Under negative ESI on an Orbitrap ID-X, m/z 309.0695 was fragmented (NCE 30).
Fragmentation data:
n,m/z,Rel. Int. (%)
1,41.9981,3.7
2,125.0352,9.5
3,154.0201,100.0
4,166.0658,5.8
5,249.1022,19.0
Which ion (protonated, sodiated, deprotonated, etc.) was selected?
[M-H]-
Which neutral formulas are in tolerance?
C17H14N2O2S (-2.7 ppm), C10H16F5O3P (+3.4 ppm), C9H13ClF2N6O2 (+3.6 ppm); 34 CHNOPSFCl formulas within 5 ppm
Neutral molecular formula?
C17H14N2O2S
Annotated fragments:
154.0201 C6H6N2OS-; 41.9981 CNO-
What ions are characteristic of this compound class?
41.9981 = cyanate
2D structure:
C(Sc1nc(=O)cc(C)[nH]1)C(=O)c1cccc2ccccc12
